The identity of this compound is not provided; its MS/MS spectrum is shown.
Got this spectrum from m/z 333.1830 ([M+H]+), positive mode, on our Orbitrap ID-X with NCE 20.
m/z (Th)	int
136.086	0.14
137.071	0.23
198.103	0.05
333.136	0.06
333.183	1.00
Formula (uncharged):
C16H21FN6O
Output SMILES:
Cc1ccnc(N2CCN(c3nc(C(C)C)c(F)c(=O)[nH]3)CC2)n1
